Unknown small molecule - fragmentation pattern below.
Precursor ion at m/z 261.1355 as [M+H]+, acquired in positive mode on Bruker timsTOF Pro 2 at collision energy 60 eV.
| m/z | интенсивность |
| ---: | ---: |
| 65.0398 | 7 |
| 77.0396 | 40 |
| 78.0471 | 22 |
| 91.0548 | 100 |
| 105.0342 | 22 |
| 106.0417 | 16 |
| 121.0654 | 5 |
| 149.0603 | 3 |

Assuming [M+H]+, what neutral mass results? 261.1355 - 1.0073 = 260.1282 Da.
Elemental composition C13H16N4O2 (+3.5 ppm, RDBE 8), picked from 12 formulas within 10 ppm.
Interpreting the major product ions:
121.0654 C8H9O+, loss of C5H8N4O
105.0342 C7H5O+, loss of C6H12N4O; benzoyl
91.0548 C7H7+, loss of C6H10N4O2
78.0471 C6H6+, loss of C7H11N4O2
77.0396 C6H5+, loss of C7H12N4O2; phenyl
These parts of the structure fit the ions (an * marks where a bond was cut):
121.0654 *c1ccc(C)c(OC)c1
91.0548 *c1ccc(C)c(*)c1
Answer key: N-(1,3-dimethyl-1H-1,2,4-triazol-5-yl)-3-methoxy-4-methylbenzamide (C13H16N4O2); SMILES COc1cc(C(=O)Nc2nc(C)nn2C)ccc1C
